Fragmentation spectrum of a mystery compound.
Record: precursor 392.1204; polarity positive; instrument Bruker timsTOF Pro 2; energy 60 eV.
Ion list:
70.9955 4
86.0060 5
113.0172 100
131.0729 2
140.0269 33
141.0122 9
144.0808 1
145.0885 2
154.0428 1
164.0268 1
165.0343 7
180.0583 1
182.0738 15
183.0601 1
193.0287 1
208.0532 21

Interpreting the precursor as [M+H]+ gives M = 392.1204 - 1.0073, i.e. 391.1131 Da.
Formula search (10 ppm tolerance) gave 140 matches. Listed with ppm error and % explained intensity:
C22H15F2N3O2 -0.3 ppm, 100%
C12H13F4N9O2 +0.7 ppm, 100%
C12H22ClN9S2 +0.8 ppm, 100%
C19H22ClN3O2S +2.6 ppm, 100%
Tie-break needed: C19H22ClN3O2S = C22H15F2N3O2 on fragment coverage. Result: C19H22ClN3O2S (+2.6 ppm, RDBE 10).
Peak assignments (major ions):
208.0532 C9H10N3OS+, loss of C10H13ClO
182.0738 C10H13ClN+, loss of C9H10N2O2S
141.0122 C5H5N2OS+, loss of C14H18ClNO
140.0269 C7H7ClN+, loss of C12H16N2O2S
113.0172 C4H5N2S+, loss of C15H18ClNO2
Taken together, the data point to CC(C)C(=O)Nc1nc(CC(=O)N2CC(C)(C)c3c(Cl)cccc32)cs1 (C19H22ClN3O2S).
